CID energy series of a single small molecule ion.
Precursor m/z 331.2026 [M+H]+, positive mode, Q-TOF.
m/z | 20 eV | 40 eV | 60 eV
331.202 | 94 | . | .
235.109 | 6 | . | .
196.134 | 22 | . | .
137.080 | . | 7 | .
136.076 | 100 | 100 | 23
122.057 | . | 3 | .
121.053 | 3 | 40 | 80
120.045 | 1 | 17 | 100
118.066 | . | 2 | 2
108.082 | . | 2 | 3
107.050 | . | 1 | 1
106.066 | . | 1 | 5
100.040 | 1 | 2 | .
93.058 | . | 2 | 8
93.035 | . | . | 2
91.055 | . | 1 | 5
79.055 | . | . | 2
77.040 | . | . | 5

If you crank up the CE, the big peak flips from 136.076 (C8H10NO+) to 120.045 (C7H6NO+).
1. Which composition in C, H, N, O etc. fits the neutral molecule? C19H26N2O3
2. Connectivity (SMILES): C(=O)(NC1CCC(C)CC1)C1CC(=O)N(c2ccccc2OC)C1
